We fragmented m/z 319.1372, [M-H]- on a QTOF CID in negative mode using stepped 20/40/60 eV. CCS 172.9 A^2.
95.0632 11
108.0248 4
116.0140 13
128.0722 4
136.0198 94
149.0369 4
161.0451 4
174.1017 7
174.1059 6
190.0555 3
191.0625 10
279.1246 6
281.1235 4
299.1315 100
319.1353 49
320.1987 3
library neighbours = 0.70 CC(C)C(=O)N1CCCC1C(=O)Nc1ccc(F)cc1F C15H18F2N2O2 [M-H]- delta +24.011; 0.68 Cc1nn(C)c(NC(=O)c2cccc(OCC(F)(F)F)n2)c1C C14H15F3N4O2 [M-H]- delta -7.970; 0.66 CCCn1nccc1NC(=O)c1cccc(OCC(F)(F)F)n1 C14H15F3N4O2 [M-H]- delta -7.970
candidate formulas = C16H26F2S2 (+0.2 ppm), C16H18F2N4O (-1.2 ppm), C13H24F4O2S (+3.6 ppm), C17H27Cl2F (-9.1 ppm), C12H22FN4O3P (+9.7 ppm); 39 CHNOPSFCl formulas within 10 ppm
formula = C16H18F2N4O
fragments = 299.1315 C16H16FN4O-; 191.0625 C10H8FN2O-; 116.0140 C7H2NO-
neutral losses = FH (hydrogen fluoride) to 299.1315
rdbe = 9
name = N-(2,4-difluorophenyl)-2-[2-(1-methyl-1H-pyrazol-5-yl)pyrrolidin-1-yl]acetamide
smiles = Cn1nccc1C1CCCN1CC(=O)Nc1ccc(F)cc1F
